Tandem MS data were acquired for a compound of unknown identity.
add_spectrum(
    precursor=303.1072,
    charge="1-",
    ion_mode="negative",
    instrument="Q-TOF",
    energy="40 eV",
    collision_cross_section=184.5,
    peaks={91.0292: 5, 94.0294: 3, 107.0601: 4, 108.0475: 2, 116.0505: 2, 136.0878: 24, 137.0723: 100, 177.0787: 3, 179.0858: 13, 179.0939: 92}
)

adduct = [M-H]-
neutral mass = 304.1147
precursor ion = C12H14F3N4O2-
fragments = 179.0939 C8H11N4O-, 177.0787 C8H9N4O-, 137.0723 C7H9N2O-, 136.0878 C7H10N3-, 107.0601 C6H7N2-, 94.0294 C5H4NO-, 91.0292 C5H3N2-
formula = C12H15F3N4O2
rdbe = 6
groups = amide, pyrrolidine, pyrimidine, trifluoromethyl
smiles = Nc1nc(O)cc(C2CCN(C(=O)CCC(F)(F)F)C2)n1
